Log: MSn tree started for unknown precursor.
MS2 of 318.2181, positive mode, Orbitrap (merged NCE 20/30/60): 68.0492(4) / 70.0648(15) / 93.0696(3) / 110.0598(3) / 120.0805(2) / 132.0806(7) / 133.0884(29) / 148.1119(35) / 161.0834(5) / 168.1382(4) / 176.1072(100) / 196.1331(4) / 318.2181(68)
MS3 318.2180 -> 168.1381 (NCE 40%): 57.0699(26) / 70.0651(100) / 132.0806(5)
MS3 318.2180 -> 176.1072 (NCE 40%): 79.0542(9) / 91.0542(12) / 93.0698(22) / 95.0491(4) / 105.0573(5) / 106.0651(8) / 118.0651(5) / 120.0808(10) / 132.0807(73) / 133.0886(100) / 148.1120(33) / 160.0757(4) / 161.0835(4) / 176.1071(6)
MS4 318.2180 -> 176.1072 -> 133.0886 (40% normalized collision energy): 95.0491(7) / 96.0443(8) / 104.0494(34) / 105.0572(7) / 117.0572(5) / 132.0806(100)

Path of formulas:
C18H28N3O2+ -(C7H14N2O)-> C11H14NO+ -(C2H3O)-> C9H11N+
{"adduct": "[M+H]+", "formula": "C18H27N3O2", "smiles": "CCc1nc(C(C)C)ccc1C(=O)N1CCCN(C(C)=O)CC1"}
